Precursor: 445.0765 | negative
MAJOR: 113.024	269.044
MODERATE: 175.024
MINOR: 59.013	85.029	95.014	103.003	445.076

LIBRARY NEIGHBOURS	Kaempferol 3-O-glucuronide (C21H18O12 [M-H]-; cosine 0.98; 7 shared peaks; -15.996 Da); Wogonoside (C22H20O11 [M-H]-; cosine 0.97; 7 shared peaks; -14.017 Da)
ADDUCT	[M-H]-
NEUTRAL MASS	446.0849
FORMULA	C21H18O11
DIAGNOSTIC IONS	175.024 = glucuronate minus water, 113.024 = hexuronic-acid or hexose ring fragment, 59.013 = acetate or sugar cross-ring ion
SMILES	O=C(O)C1OC(Oc2cc3oc(-c4ccccc4)cc(=O)c3c(O)c2O)C(O)C(O)C1O
NAME	Baicalin
MAIN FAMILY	Lamiaceae
INSTRUMENT	Orbitrap ID-X
COLLISION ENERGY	NCE 20%
